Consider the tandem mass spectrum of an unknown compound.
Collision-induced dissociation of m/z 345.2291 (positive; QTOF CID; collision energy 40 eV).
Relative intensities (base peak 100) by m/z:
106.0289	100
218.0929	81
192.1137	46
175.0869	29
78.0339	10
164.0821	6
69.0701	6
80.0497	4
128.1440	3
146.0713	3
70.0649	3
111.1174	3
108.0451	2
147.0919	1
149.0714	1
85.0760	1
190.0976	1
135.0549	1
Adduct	[M+H]+
Formula	C19H28N4O2
Smiles	O=C(NCCC1CCCCC1)NC1CCN(C(=O)c2ccncc2)C1
Name	1-(2-cyclohexylethyl)-3-[1-(pyridine-4-carbonyl)pyrrolidin-3-yl]urea
